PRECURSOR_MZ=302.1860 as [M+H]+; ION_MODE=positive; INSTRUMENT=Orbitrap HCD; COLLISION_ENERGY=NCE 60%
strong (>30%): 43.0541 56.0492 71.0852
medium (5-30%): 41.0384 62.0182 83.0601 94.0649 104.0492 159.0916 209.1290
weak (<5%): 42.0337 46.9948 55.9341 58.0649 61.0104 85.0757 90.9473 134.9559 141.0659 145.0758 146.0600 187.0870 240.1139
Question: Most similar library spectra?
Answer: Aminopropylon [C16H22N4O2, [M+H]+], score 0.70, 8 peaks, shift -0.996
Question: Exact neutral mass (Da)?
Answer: 301.1790
Question: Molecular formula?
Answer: C17H23N3O2
Question: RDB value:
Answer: 8
Question: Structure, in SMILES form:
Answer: C(C)(CCC)C(=O)Nc1c(C)n(C)n(-c2ccccc2)c1=O
Question: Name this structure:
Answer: N-(1,5-dimethyl-3-oxo-2-phenyl-2,3-dihydro-1H-pyrazol-4-yl)-2-methylpentanamide
